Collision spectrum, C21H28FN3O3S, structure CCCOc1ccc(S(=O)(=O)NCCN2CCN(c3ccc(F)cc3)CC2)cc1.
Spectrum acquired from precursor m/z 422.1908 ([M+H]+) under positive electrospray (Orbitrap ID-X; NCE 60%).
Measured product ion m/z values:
m/z 56.0494 : 17, 65.0385 : 7, 70.0650 : 35, 84.0807 : 100, 109.0283 : 30, 121.0396 : 13, 122.0400 : 47, 138.0714 : 12, 150.0714 : 75, 153.0910 : 11, 156.9954 : 29, 163.0866 : 18, 178.0902 : 35, 193.1136 : 54, 199.0424 : 32, 207.1294 : 10.
